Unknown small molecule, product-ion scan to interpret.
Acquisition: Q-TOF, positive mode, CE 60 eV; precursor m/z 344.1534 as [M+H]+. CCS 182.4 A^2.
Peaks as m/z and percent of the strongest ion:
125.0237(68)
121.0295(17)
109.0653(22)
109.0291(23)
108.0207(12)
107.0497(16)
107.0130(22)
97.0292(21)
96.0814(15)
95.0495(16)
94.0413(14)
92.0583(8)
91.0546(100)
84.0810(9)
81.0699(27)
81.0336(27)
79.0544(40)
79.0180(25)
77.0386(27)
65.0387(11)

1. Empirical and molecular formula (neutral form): C16H25NO5S
2. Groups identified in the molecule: alcohol; sulfonamide; benzene ring; pyrrolidine
3. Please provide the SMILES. C(C)Oc1cc(S(=O)(=O)N2CC(C)C(CO)C2)ccc1OCC
